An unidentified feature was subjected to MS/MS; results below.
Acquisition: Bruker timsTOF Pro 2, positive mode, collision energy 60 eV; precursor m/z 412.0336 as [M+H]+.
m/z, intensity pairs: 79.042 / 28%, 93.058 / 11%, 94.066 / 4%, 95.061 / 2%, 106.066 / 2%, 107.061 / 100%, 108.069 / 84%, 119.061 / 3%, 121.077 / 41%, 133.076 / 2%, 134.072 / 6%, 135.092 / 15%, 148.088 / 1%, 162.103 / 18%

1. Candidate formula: C16H18BrN3O3S
2. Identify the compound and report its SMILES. c1(OC)ccc(S(=O)(=O)N2CCN(c3ccncc3)CC2)cc1Br
